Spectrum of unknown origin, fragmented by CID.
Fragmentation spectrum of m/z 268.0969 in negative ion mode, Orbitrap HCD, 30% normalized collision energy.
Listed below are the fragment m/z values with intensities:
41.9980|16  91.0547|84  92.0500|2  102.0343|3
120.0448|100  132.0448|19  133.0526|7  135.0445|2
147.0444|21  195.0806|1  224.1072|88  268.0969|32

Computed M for [M-H]-: 268.0969 + 1.0073 = 269.1042
5 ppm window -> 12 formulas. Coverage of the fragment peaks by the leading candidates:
C10H16N5O2P +0.1 ppm, 74%
C9H12FN7O2 +2.0 ppm, 74%
C16H15NO3 -3.8 ppm, 100%
C7H17FN5O3P -4.2 ppm, 70%
With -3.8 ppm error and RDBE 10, C16H15NO3 fits the fragments better than the alternatives.
Which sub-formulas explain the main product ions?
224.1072 C15H14NO-, loss of carbon dioxide (CO2)
147.0444 C9H7O2-, loss of C7H7NO
133.0526 C8H7NO-, loss of C8H7O2
132.0448 C8H6NO-, loss of C8H8O2
120.0448 C7H6NO-, loss of C9H8O2
102.0343 C7H4N-, loss of C9H10O3
91.0547 C7H7-, loss of C9H7NO3
41.9980 CNO-, loss of C15H14O2; cyanate
Fragmentation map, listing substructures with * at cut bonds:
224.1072 *C(Cc1ccccc1)NC(=O)c1ccccc1
147.0444 *C(Cc1ccccc1)C(=O)O
133.0526 *C(*)NC(=O)c1ccccc1
132.0448 *C(*)NC(=O)c1ccccc1
Natural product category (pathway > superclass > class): Amino acids and Peptides > Small peptides
These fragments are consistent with N-Benzoyl-l-phenylalanine, C16H15NO3 (O=C(NC(Cc1ccccc1)C(=O)O)c1ccccc1).
